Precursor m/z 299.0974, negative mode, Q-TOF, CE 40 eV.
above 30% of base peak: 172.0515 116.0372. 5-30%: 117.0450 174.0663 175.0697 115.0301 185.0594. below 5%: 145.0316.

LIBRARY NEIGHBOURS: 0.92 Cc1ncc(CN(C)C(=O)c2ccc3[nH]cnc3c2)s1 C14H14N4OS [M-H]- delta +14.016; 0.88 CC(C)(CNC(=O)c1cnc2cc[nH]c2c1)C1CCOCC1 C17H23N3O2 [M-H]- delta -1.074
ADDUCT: [M-H]-
FORMULA: C15H16N4OS
FRAGMENTS: 174.0663 C9H8N3O-; 172.0515 C9H6N3O-; 117.0450 C7H5N2-; 116.0372 C7H4N2-; 115.0301 C7H3N2-
SMILES: CCc1ncc(CN(C)C(=O)c2ccc3[nH]cnc3c2)s1
